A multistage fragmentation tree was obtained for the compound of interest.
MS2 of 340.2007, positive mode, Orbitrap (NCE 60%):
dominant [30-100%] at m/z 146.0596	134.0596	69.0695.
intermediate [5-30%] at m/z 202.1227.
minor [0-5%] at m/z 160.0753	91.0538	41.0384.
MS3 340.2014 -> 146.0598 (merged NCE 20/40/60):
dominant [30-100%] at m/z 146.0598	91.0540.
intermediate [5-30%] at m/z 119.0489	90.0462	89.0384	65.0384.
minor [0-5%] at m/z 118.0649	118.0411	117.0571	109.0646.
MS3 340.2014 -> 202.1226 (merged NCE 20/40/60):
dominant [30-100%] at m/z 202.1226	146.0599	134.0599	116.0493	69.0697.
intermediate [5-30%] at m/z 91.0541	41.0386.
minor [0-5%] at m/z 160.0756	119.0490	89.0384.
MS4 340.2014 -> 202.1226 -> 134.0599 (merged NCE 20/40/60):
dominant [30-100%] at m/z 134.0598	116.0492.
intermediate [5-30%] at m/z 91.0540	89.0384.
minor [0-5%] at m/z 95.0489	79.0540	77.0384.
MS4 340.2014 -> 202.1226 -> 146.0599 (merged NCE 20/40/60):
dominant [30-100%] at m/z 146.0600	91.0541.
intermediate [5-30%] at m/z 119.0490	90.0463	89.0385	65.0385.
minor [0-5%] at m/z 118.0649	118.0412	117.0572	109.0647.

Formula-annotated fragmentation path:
C20H26N3O2+ -(C11H18N2O)-> C9H8NO+
C20H26N3O2+ -(C7H10N2O)-> C13H16NO+ -(C5H8)-> C8H8NO+
C20H26N3O2+ -(C7H10N2O)-> C13H16NO+ -(C4H8)-> C9H8NO+
What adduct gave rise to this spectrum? [M+H]+. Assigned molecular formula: C20H25N3O2. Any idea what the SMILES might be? CCC(C)C(C(=O)NCCn1cccc1)N1Cc2ccccc2C1=O.
